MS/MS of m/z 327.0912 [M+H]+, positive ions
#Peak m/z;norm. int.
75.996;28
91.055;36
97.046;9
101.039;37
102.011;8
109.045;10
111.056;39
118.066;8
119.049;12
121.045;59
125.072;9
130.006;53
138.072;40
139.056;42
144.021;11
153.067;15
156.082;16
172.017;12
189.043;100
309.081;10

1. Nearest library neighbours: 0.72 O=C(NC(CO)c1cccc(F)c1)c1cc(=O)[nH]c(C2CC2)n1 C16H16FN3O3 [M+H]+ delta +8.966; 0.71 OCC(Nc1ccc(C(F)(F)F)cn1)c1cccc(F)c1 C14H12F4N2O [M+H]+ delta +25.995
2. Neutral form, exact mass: 326.0833
3. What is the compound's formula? C15H16ClFN2O3
4. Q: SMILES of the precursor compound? Cc1noc(Cl)c1CCC(=O)NC(CO)c1cccc(F)c1
5. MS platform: Bruker timsTOF Pro 2
6. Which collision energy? stepped 20/40/60 eV
7. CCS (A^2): 167.1
